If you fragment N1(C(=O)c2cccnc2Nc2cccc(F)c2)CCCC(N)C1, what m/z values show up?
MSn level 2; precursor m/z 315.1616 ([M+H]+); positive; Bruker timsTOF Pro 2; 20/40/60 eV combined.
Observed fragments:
| m/z | rel. int. | ion |
|---|---|---|
| 84.0816 | 6 | C5H10N+ |
| 95.0300 | 5 | C6H4F+ |
| 101.1081 | 3 | C5H13N2+ |
| 140.0504 | 3 |  |
| 167.0611 | 5 |  |
| 186.0596 | 5 | C11H7FN2+ |
| 187.0672 | 5 | C11H8FN2+ |
| 215.0626 | 100 | C12H8FN2O+ |
| 315.1618 | 52 | C17H20FN4O+ |
